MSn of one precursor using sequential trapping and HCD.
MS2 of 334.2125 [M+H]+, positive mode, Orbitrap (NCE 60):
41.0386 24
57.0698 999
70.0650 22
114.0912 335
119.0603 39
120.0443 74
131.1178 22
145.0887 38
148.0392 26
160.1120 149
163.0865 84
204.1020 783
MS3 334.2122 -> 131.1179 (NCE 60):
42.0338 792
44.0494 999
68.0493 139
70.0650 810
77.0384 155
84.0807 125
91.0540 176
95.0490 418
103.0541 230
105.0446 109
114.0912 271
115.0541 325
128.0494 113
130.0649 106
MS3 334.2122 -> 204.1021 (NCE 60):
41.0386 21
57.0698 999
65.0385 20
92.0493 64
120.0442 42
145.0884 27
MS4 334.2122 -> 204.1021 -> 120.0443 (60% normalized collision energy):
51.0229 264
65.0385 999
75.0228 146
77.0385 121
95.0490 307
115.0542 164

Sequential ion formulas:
C18H28N3O3+ -(C12H13NO2)-> C6H15N2O+
C18H28N3O3+ -(C6H14N2O)-> C12H14NO2+ -(C5H8O)-> C7H6NO+
formula: C18H27N3O3
smiles: CC(C)(C)C(=O)Nc1ccccc1C(=O)NCCN1CCOCC1
name: 2-[(2,2-dimethylpropanoyl)amino]-N-[2-(4-morpholinyl)ethyl]benzamide
